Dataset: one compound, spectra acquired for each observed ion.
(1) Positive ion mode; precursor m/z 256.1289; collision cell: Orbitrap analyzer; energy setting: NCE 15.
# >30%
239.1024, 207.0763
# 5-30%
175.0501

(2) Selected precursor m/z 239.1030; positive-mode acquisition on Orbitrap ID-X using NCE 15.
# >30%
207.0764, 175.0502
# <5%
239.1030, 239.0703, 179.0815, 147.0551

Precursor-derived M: 238.0951 from 256.1289 as [M+NH4]+, 238.0957 from 239.1030 as [M+H]+.
Formula: C11H14N2O4
Fragments: from the [M+NH4]+ precursor, 239.1024 C11H15N2O4+, 207.0763 C10H11N2O3+, 175.0501 C9H7N2O2+
Name: Obtucarbamate A
Smiles: COC(=O)Nc1ccc(C)c(NC(=O)OC)c1
